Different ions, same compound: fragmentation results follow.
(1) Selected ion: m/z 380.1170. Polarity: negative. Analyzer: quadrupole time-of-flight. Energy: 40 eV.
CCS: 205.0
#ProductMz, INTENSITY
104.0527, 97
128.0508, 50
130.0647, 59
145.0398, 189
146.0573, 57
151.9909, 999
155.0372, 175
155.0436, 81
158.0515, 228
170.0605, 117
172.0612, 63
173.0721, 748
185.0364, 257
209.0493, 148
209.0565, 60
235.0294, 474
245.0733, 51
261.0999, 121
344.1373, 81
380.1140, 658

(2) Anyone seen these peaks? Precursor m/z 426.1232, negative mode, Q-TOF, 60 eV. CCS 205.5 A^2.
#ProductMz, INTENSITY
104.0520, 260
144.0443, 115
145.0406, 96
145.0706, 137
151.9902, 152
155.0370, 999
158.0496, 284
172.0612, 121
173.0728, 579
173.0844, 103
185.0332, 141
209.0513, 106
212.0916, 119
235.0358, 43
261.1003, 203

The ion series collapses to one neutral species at 381.1243 from 380.1170 as [M-H]-; 381.1250 from 426.1232 as [M+HCOO]-.
Formula	C21H20ClN3O2
Fragments	from the [M-H]- precursor, 261.0999 C17H13N2O-, 173.0721 C10H9N2O-, 155.0372 C7H8ClN2-, 151.9909 C7H3ClNO-, 145.0398 C8H5N2O-
Smiles	Cn1cc(CC(=O)Nc2ccc(Cl)c(C(=O)NC3CC3)c2)c2ccccc21
